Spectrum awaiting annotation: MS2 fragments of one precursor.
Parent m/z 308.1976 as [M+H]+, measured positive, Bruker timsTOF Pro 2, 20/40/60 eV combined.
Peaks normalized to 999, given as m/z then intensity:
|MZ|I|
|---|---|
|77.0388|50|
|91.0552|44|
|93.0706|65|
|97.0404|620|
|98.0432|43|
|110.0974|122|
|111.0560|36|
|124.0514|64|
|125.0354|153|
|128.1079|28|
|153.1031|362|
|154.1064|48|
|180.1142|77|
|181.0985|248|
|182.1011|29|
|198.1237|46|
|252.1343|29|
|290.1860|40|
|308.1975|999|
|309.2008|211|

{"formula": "C16H25N3O3", "smiles": "CC(C)Cn1[nH]c(CC(=O)NC2CC(O)C23CCC3)cc1=O", "name": "N-{3-hydroxyspiro[3.3]heptan-1-yl}-2-[1-(2-methylpropyl)-5-oxo-2,5-dihydro-1H-pyrazol-3-yl]acetamide"}
